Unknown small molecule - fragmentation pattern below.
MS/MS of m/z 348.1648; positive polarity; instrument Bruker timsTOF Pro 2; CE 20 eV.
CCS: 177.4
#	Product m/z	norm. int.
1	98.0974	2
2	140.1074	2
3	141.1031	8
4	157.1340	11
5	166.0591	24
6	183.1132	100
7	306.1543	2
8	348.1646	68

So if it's [M+H]+, the molecule itself is 348.1648 - 1.0073 = 347.1575 Da.
Accurate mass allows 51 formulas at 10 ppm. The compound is C14H20F3N5O2 (+1.8 ppm, 6 rings plus double bonds).
Fragment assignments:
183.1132 C9H15N2O2+, loss of C5H6F3N3
166.0591 C5H7F3N3+, loss of C9H14N2O2
157.1340 C8H17N2O+, loss of C6H4F3N3O
141.1031 C7H13N2O+, loss of C7H8F3N3O
Cleavage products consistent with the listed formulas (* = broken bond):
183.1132 *C(=O)NCC1CCN(C(C)=O)CC1
166.0591 *Nc1cnn(CC(F)(F)F)c1
157.1340 *NCC1CCN(C(C)=O)CC1
Best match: 1-[(1-acetylpiperidin-4-yl)methyl]-3-[1-(2,2,2-trifluoroethyl)-1H-pyrazol-4-yl]urea (C14H20F3N5O2), SMILES CC(=O)N1CCC(CNC(=O)Nc2cnn(CC(F)(F)F)c2)CC1
